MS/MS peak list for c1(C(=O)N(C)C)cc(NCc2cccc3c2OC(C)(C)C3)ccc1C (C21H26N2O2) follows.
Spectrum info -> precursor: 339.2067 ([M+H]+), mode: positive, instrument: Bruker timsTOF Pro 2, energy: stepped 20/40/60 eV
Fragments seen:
DOMINANT at m/z 161.0967 [C11H13O+]; 191.1184 [C11H15N2O+].
INTERMEDIATE at m/z 91.0548 [C7H7+]; 119.0495 [C8H7O+]; 120.0812 [C8H10N+]; 148.0762 [C9H10NO+]; 294.1496 [C19H20NO2+]; 339.2075 [C21H27N2O2+].
MINOR at m/z 105.0704 [C8H9+]; 118.0674 [C8H8N+]; 179.1183 [C10H15N2O+].
CCS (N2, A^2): 178.8
